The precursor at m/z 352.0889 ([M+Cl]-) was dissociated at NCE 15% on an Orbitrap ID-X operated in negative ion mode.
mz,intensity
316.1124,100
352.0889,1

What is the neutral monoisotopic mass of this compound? 317.1198. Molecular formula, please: C16H19N3O2S. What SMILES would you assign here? Cc1nc(Nc2ccc(S(C)(=O)=O)cc2)cc(C2CCC2)n1.
